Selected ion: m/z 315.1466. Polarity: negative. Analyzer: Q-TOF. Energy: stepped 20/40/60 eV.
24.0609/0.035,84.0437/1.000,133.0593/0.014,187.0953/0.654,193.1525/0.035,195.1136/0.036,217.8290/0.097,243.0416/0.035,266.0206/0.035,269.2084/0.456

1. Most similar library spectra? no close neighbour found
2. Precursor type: [M-H]-
3. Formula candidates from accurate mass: C16H20N4O3 (+1.1 ppm), C9H20N10OS (-1.1 ppm), C13H24ClF3N2O (+3.0 ppm), C8H25ClN8OS (-6.9 ppm); 37 CHNOPSFCl formulas within 10 ppm
4. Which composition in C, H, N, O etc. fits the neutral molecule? C16H20N4O3
5. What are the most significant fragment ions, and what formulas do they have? 195.1136 C10H15N2O2-; 84.0437 C4H6NO-
6. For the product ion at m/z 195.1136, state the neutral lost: C6H4N2O
7. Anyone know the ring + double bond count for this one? 9
8. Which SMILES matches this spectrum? Cn1cc(OC2COCC2NC(=O)c2[nH]ccc2C2CC2)cn1
